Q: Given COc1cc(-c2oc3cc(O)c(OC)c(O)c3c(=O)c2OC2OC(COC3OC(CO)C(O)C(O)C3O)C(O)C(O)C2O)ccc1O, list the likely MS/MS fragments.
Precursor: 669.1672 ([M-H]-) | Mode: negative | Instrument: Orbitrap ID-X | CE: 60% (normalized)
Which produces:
strong (>30%): 286.0101 [C14H6O7-] 287.0182 [C14H7O7-] 301.0336 [C15H9O7-] 329.0283 [C16H9O8-]
medium (5-30%): 165.9904 230.0204 [C12H6O5-] 258.0155 [C13H6O6-] 259.0231 [C13H7O6-] 270.0161 273.0391 302.0414 [C15H10O7-] 314.0053 330.0358 [C16H10O8-]
weak (<5%): 163.0393 [C9H7O3-] 164.9826 241.0128 242.0209 243.0283 315.0133 [C15H7O8-]
